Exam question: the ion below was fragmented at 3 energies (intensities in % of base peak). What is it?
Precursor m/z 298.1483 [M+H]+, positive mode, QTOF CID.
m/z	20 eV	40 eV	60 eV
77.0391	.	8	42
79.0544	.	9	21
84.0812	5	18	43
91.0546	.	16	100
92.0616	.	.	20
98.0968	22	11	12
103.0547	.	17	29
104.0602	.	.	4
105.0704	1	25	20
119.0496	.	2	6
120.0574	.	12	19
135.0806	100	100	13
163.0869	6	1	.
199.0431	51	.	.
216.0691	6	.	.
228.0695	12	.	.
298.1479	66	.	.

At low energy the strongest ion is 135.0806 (C9H11O+), but at high energy 91.0546 (C7H7+) outgrows it.
- Formula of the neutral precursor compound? C15H23NO3S
- SMILES: COc1cc(S(=O)(=O)N2CCCCC2C)c(C)cc1C
